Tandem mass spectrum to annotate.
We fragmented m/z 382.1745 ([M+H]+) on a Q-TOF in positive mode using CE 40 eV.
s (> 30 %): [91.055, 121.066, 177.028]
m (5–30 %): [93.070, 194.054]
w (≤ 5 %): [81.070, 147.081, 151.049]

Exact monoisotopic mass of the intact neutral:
381.1664
Which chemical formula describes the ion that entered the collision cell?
C19H23F3N3O2+
Fragment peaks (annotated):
194.054 C6H7F3N3O+, 177.028 C6H4F3N2O+, 93.070 C7H9+, 81.070 C6H9+
Looking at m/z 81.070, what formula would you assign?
C6H9+
Proposed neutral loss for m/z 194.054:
C13H16O
Which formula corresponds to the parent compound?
C19H22F3N3O2
Rings/DBs:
9
Anyone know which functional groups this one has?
amide, methoxy, benzene ring, pyrazole, trifluoromethyl
Structure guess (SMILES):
COc1ccccc1C1(CNC(=O)c2cnn(CC(F)(F)F)c2)CCCC1
